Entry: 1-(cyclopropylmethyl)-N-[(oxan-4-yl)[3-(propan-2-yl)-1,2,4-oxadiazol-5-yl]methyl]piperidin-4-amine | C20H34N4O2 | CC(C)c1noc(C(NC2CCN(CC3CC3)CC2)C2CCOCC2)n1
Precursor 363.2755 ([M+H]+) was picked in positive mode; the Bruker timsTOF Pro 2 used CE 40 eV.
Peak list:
ProductMz = 138.128, 110.097, 84.081, 142.123, 363.277, 251.214, 197.167, 136.112, 154.123, 168.139, 82.065, 81.070, 97.065, 196.171, 226.156, 166.123, 140.108, 252.172, 114.092
Rel. Int. = 100, 64, 29, 13, 13, 11, 8, 8, 7, 6, 4, 3, 3, 2, 2, 2, 2, 2, 2
